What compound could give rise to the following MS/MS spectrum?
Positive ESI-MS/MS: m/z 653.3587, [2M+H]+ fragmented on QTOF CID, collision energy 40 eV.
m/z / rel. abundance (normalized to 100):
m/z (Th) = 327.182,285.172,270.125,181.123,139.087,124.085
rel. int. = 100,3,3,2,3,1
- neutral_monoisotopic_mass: 326.1743
- Ion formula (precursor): C36H45N8O4+
- Key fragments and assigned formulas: 327.182 C18H23N4O2+, 285.172 C16H21N4O+, 139.087 C7H11N2O+
- Looking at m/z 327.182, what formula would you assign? C18H23N4O2+
- Best-fit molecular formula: C18H22N4O2
- Sum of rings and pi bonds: 10
- Which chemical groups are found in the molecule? methoxy, tertiary amine, nitrile, benzene ring, piperidine
- Molecular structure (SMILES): COc1cc(CN2CCCC(c3nnc(C)o3)C2C)ccc1C#N
